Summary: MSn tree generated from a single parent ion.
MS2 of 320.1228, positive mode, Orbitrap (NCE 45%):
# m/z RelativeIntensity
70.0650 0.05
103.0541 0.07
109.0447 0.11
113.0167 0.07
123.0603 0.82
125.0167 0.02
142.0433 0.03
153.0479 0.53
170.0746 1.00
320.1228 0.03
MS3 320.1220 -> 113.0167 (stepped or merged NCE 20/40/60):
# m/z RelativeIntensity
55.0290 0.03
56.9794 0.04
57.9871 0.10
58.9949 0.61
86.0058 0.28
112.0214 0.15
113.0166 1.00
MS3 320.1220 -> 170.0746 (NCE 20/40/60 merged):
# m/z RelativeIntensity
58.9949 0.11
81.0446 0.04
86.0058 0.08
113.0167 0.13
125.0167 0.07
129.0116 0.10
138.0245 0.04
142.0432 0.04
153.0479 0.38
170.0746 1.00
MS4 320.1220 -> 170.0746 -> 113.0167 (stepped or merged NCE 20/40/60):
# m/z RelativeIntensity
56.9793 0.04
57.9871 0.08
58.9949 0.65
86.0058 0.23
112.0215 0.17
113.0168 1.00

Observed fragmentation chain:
C16H19FN3OS+ -(C12H14FNO)-> C4H5N2S+
C16H19FN3OS+ -(C9H7FO)-> C7H12N3S+ -(C3H7N)-> C4H5N2S+
1. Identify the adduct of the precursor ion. [M+H]+
2. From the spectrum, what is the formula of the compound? C16H18FN3OS
3. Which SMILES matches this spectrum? O=C(CCc1ccccc1F)NC1CCN(c2nccs2)C1
